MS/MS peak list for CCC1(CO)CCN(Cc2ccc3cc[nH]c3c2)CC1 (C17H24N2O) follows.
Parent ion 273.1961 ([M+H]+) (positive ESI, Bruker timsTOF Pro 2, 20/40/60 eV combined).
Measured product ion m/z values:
Strong, over 30%: 130.066 [C9H8N+]
Medium, 5 to 30%: 103.055,144.139 [C8H18NO+]
Weak, up to 5%: 77.039 [C6H5+],273.197 [C17H25N2O+]
